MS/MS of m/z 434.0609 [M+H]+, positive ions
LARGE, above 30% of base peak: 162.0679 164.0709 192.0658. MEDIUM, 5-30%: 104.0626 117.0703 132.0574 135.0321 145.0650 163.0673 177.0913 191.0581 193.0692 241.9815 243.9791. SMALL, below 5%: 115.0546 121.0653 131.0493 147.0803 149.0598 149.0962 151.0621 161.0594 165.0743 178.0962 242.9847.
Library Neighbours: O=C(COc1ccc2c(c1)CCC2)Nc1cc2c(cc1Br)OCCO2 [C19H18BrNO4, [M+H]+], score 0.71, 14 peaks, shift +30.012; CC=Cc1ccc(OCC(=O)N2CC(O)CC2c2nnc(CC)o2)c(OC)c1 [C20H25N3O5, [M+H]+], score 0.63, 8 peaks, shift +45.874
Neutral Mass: 433.0525
Formula: C20H20BrNO5
Fragments: 241.9815 C9H9BrNO2+; 192.0658 C10H10NO3+; 164.0709 C9H10NO2+; 162.0679 C10H10O2+; 117.0703 C9H9+
Rdbe: 11
Smiles: C=CCc1ccc(OCC(=O)Nc2cc3c(cc2Br)OCCO3)c(OC)c1
Instrument: Bruker timsTOF Pro 2
Collision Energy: 40 eV
Ccs: 197.3
